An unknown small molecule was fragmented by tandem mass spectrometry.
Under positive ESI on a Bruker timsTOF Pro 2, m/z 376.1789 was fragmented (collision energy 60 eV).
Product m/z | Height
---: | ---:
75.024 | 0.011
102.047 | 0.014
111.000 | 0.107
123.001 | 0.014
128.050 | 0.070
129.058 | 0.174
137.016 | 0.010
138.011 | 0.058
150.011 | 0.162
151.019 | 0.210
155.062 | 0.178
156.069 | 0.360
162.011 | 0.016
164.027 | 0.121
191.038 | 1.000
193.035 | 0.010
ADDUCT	[M+H]+
FORMULA	C20H26ClN3O2
SMILES	Clc1ccc(-n2ccc(CN3CCC(OCC4CCCO4)CC3)n2)cc1
